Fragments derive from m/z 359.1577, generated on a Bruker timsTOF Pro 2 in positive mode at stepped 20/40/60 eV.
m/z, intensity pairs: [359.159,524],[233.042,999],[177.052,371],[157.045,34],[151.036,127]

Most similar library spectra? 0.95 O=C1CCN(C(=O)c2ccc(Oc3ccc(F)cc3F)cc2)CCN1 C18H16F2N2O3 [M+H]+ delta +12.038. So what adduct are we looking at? [M+H]+. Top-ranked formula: C20H20F2N2O2. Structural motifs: amide; secondary amine; benzene ring; pyrrolidine; aryl fluoride. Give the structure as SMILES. O=C(c1ccc(Oc2ccc(F)cc2F)cc1)N1C2CCNCC1CC2.
